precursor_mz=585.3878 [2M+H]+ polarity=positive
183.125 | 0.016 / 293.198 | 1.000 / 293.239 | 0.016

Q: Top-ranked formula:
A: C15H24N4O2
Q: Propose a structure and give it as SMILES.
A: COC1CC(c2nncn2C)N(C(=O)C2CCCCC2)C1
Q: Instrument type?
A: Bruker timsTOF Pro 2
Q: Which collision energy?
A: 20 eV
Q: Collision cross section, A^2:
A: 242.4
